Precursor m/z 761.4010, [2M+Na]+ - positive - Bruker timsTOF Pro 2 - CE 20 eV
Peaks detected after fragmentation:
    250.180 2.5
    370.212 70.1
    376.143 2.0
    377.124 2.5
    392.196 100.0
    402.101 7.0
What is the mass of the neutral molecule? 369.2052. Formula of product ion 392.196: C21H27N3NaO3+. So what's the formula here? C21H27N3O3. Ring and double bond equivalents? 10. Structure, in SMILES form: COC1CC(c2nnc(C)o2)N(C(=O)CC=Cc2ccc(C(C)C)cc2)C1.
